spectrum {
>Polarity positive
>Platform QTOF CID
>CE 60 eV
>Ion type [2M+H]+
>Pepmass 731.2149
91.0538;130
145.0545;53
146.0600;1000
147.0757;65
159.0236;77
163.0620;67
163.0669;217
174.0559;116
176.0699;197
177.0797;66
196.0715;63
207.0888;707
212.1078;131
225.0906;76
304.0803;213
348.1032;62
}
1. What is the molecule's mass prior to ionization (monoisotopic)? 365.1045
2. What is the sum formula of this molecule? C16H19N3O5S
3. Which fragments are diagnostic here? 91.0538 = benzyl/tropylium
4. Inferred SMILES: COCn1nc(C)c(S(=O)(=O)N2CCc3cccc(C(=O)O)c32)c1C
